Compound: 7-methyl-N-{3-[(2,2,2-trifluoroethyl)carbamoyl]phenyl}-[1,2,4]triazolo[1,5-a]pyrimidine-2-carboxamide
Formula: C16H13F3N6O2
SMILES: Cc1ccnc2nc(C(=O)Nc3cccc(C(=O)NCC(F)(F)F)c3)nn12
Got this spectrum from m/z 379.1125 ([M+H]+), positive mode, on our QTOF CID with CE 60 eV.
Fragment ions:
- S, above 30% of base peak: 161.0464 / 93.0450
- M, 5-30%: 174.0535 / 160.0624 / 146.0238 / 135.0668 / 119.0477 / 118.0528 / 118.0292 / 106.0404 / 90.0341 / 79.0289 / 75.0229 / 66.0341
- W, below 5%: 134.0595 / 103.0180 / 92.0495 / 81.0445
CCS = 195.5
